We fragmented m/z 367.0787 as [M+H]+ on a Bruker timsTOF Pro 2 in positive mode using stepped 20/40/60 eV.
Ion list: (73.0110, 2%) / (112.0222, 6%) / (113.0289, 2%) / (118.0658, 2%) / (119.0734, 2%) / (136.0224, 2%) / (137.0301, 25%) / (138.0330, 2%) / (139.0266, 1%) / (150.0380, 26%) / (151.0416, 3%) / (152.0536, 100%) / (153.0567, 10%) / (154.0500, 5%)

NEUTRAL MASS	366.0708
FRAGMENTS	152.0536 C8H10NS+; 150.0380 C8H8NS+; 137.0301 C7H7NS+; 112.0222 C5H6NS+
FORMULA	C16H18N2O4S2
SMILES	Cc1cnc(C(NS(=O)(=O)c2cccc3c2OCCO3)C2CC2)s1
